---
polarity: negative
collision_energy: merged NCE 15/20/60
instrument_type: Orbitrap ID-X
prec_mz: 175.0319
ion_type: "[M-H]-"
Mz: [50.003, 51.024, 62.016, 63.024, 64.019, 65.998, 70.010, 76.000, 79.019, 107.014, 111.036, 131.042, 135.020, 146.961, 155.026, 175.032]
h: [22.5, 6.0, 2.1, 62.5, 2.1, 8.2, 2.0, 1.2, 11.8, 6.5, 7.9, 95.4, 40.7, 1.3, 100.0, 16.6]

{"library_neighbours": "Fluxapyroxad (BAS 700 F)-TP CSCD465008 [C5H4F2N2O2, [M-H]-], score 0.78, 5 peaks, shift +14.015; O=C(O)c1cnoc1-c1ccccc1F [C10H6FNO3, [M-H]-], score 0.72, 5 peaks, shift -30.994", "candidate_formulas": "C11H9Cl (-0.6 ppm), C6H6F2N2O2 (-3.2 ppm), C9H5FN2O (+3.3 ppm)", "formula": "C6H6F2N2O2", "fragments": "155.026 C6H4FN2O2-, 135.020 C6H3N2O2-, 131.042 C5H5F2N2-", "smiles": "Cc1[nH]nc(C(F)F)c1C(=O)O"}
